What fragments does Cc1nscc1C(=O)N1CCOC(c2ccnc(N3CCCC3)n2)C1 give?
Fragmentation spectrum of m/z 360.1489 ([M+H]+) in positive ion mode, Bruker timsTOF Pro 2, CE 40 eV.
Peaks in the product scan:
m/z 126.001: 1.00, 192.114: 0.66, 169.044: 0.64, 150.067: 0.17, 190.098: 0.07, 125.017: 0.05, 233.141: 0.04, 235.156: 0.04, 164.119: 0.03, 360.150: 0.03, 84.975: 0.03, 289.113: 0.03, 176.118: 0.02.
CCS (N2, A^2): 185.8
